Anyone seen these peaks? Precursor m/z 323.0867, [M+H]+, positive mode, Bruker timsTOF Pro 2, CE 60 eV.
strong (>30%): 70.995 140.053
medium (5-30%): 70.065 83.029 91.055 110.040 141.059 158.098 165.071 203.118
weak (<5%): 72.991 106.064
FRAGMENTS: 140.053 C7H10NS+; 110.040 C6H5FN+
FORMULA: C15H15FN2O3S
RDBE: 9
SMILES: C(C(=O)Nc1ccc(F)c(C(=O)O)c1)c1csc(C(C)C)n1
